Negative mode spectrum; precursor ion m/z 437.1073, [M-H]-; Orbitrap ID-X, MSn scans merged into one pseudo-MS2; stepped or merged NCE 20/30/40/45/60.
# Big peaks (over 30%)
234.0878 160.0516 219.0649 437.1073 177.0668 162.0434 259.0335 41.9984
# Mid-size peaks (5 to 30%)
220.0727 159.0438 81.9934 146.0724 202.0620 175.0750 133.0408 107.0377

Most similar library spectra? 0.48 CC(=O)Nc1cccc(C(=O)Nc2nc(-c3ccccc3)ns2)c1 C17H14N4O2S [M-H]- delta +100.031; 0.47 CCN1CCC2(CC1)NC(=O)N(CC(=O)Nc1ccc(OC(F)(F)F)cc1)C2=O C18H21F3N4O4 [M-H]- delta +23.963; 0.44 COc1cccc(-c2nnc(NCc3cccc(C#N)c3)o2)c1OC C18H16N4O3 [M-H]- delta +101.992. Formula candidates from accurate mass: C19H17F3N4O5 (-1.2 ppm), C17H20ClFN8OS (-1.7 ppm), C11H28Cl2N8O2S2 (-1.8 ppm), C10H19F5N10S2 (-2.3 ppm), C15H29Cl2FN2O5S (-2.9 ppm); 147 CHNOPSFCl formulas within 5 ppm. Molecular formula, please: C19H17F3N4O5. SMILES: COc1c(C)cnc2c1c(=O)n(CC(=O)Nc1ccc(OC(F)(F)F)cc1)c(=O)n2C.
